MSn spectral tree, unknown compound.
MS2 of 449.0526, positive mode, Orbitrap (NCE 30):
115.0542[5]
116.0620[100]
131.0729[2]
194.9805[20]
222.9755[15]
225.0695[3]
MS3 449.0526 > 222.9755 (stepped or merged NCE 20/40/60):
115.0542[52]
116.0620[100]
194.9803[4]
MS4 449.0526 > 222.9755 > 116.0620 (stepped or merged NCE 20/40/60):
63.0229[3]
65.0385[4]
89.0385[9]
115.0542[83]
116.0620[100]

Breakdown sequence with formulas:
C20H22BrN2O3S+ -(C10H14N2O2S)-> C10H8BrO+ -(CBrO)-> C9H8+
- Ion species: [M+H]+
- What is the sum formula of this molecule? C20H21BrN2O3S
- Putative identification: 4-[1-(3-bromophenyl)cyclopropanecarbonyl]-1-methanesulfonyl-2,3,4,5-tetrahydro-1H-1,4-benzodiazepine
- SMILES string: CS(=O)(=O)N1CCN(C(=O)C2(c3cccc(Br)c3)CC2)Cc2ccccc21
